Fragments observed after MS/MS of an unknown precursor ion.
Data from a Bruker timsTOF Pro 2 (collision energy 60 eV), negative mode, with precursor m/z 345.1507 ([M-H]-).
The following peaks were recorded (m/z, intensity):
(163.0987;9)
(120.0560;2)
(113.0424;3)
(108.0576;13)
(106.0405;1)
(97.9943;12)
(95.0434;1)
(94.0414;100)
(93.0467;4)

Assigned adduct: [M-H]-. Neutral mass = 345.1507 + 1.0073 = 346.1580 Da.
Elemental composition C16H22N6OS (+1.1 ppm, RDBE 9), picked from 61 formulas within 10 ppm.
Interpreting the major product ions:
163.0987 C8H11N4-, loss of C8H10N2OS
108.0576 C5H6N3-, loss of C11H15N3OS
97.9943 C3H2N2S-, loss of C13H19N4O
94.0414 C4H4N3-, loss of C12H17N3OS
93.0467 C5H5N2-, loss of C11H16N4OS
Parts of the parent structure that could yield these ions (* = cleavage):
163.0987 *N1CCN(c2cnccn2)CC1
97.9943 *Nc1nc(*)cs1
94.0414 *N(*)c1cnccn1
ID: CCC(C)c1csc(NC(=O)N2CCN(c3cnccn3)CC2)n1  FORMULA: C16H22N6OS
